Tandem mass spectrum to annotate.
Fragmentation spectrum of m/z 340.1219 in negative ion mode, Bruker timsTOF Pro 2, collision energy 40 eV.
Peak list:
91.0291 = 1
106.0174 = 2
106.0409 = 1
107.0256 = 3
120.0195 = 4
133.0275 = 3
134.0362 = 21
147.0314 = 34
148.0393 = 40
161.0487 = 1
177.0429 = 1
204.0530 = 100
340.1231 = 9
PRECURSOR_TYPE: [M-H]-. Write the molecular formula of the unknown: C17H16FN5O2. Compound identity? 3-[3-(2-fluorophenyl)-3-methylazetidine-1-carbonyl]-1-methyl-1H,6H,7H-pyrazolo[4,3-d]pyrimidin-7-one. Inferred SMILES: Cn1nc(C(=O)N2CC(C)(c3ccccc3F)C2)c2nc[nH]c(=O)c21.
